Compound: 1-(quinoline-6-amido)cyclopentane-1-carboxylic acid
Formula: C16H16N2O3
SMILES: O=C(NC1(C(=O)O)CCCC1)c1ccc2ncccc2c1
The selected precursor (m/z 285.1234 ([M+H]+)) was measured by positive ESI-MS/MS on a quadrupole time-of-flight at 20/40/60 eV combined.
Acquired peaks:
S (>30%):
129.0577 173.0715 239.1188 285.1244
M (5-30%):
128.0500 130.0651 158.0607
W (<5%):
155.0609 156.0464 174.0551 211.1239 241.1341
CCS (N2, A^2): 172.8
